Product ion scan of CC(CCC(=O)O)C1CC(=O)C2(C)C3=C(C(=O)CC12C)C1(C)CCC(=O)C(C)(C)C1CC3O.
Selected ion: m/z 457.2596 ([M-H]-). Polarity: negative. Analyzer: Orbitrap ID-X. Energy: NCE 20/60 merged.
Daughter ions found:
59.0133 (11.4)(C2H3O2-) 97.0653 (12.6)(C6H9O-)
107.0498 (4.1)(C7H7O-) 111.0446 (5.6)(C6H7O2-)
135.0811 (2.7)(C9H11O-) 137.0967 (3.6)(C9H13O-)
149.0602 (100.0)(C9H9O2-) 193.1230 (2.5)(C12H17O2-)
205.1229 (3.6)(C13H17O2-) 209.1178 (13.1)(C12H17O3-)
232.1102 (2.5)(C14H16O3-) 233.1544 (3.4)(C15H21O2-)
247.1337 (5.8)(C15H19O3-) 285.1493 (3.6)(C18H21O3-)
287.1650 (4.1)(C18H23O3-) 301.1812 (3.2)(C19H25O3-)
323.1655 (2.0)(C21H23O3-) 341.1760 (2.6)(C21H25O4-)
457.2594 (79.6)(C27H37O6-)
